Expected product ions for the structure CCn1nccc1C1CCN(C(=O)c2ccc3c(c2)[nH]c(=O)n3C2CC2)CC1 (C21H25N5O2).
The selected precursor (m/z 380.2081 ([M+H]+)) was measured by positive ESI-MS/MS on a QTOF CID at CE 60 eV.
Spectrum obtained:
118.066(17) <C8H8N+> / 130.060(58) / 133.040(34) <C7H5N2O+> / 145.077(22) <C9H9N2+> / 158.048(19) / 161.035(51) <C8H5N2O2+> / 173.072(100) <C10H9N2O+> / 201.067(94) <C11H9N2O2+>
CCS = 203.7
